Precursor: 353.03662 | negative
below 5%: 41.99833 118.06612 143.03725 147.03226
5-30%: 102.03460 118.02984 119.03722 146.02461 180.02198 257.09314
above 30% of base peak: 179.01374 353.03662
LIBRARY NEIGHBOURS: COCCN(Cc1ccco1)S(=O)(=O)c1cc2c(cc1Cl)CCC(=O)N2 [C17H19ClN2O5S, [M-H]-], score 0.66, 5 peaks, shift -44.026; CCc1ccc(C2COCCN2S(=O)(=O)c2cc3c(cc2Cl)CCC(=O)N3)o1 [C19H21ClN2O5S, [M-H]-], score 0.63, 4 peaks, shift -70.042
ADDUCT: [M-H]-
CANDIDATE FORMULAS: C15H15ClN2O4S (-0.6 ppm), C11H5F3N8O3 (+0.6 ppm), C13H17ClFO6P (+1.0 ppm), C9H16ClN6O3PS (+2.3 ppm), C23H11ClO2 (-2.4 ppm); 76 CHNOPSFCl formulas within 5 ppm
FORMULA: C15H15ClN2O4S
FRAGMENTS: 180.02198 C9H7ClNO-; 118.06612 C8H8N-; 118.02984 C7H4NO-; 102.03460 C7H4N-; 41.99833 CNO-
SMILES: c1ccc(CN(C)S(=O)(=O)c2cc3c(cc2Cl)CCC(=O)N3)o1
NAME: 6-chloro-N-[(furan-2-yl)methyl]-N-methyl-2-oxo-1,2,3,4-tetrahydroquinoline-7-sulfonamide
INSTRUMENT: Orbitrap ID-X, MSn scans merged into one pseudo-MS2
COLLISION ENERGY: stepped or merged NCE 20/40/45/60
